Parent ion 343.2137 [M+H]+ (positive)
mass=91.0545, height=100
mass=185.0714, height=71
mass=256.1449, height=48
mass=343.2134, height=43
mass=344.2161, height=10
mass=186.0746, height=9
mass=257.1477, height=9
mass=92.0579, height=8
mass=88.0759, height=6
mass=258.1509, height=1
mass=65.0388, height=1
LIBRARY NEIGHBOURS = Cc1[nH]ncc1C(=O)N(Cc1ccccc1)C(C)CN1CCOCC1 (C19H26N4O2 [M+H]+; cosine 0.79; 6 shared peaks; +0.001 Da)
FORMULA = C19H26N4O2
SMILES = C1COCCN1C(C)(C)CNC(=O)c1cnn(Cc2ccccc2)c1
NAME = 1-benzyl-N-[2-methyl-2-(morpholin-4-yl)propyl]-1H-pyrazole-4-carboxamide
INSTRUMENT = Bruker timsTOF Pro 2
COLLISION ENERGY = 20/40/60 eV combined
CCS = 189.5
